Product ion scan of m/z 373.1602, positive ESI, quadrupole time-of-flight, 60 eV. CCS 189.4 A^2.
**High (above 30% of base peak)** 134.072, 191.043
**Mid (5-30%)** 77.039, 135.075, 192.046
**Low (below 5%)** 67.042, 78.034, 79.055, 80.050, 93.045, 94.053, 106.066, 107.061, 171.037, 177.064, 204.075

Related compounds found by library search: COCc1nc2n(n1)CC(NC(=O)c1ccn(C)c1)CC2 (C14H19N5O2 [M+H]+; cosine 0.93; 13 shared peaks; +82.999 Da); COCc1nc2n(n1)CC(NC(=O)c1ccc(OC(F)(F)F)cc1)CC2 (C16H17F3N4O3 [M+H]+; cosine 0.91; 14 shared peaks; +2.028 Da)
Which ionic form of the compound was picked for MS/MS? [M+H]+
Which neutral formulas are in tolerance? C14H26F2N2O5S (-0.3 ppm), C15H19F3N6O2 (+2.1 ppm), C20H22ClFN4 (+3.3 ppm), C23H20F4 (+7.6 ppm); 96 CHNOPSFCl formulas within 10 ppm
Empirical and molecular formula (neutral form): C15H19F3N6O2
What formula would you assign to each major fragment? 204.075 C8H9F3N3+, 191.043 C7H6F3N2O+, 171.037 C7H5F2N2O+, 80.050 C5H6N+
Neutral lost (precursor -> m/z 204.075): C7H11N3O2
Assigned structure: COCc1nc2n(n1)CC(NC(=O)c1cn(CC(F)(F)F)nc1C)CC2
